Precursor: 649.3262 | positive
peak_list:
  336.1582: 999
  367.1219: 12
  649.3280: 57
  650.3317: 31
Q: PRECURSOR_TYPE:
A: [2M+Na]+
Q: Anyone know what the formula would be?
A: C19H23NO3
Q: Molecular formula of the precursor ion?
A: C38H46N2NaO6+
Q: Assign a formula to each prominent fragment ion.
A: 336.1582 C19H23NNaO3+
Q: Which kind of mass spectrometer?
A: Bruker timsTOF Pro 2
Q: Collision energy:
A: 20 eV
Q: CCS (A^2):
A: 262.9
